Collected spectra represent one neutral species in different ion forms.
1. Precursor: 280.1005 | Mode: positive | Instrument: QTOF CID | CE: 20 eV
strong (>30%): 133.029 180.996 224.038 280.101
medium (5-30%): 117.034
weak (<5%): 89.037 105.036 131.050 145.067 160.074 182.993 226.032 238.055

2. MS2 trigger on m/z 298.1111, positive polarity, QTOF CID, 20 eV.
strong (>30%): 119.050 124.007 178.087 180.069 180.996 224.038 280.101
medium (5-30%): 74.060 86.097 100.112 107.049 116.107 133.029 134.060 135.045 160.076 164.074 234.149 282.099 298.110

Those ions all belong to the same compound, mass 297.1038 from 280.1005 as [M+H-H2O]+, 297.1038 from 298.1111 as [M+H]+.
Q: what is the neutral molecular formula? C14H19NO4S
Main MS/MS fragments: from the [M+H-H2O]+ precursor, 224.038 C10H10NO3S+; 180.996 C8H5O3S+; 117.034 C8H5O+
SMILES: CCCCN(CCO)S(=O)(=O)c1cc2ccccc2o1
